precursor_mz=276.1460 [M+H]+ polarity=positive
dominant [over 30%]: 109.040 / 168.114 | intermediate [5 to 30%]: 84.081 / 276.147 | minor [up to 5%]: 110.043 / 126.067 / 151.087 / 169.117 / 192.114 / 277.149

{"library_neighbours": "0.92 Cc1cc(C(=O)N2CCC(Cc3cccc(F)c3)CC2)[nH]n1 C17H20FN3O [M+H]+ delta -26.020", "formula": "C13H17N5O2", "fragments": "168.114 C8H14N3O+, 109.040 C5H5N2O+, 84.081 C5H10N+", "smiles": "Cc1[nH]ncc1C(=O)NC1CCCC1Oc1cn[nH]c1", "instrument": "Bruker timsTOF Pro 2", "collision_energy": "20 eV", "ccs": "167.5"}
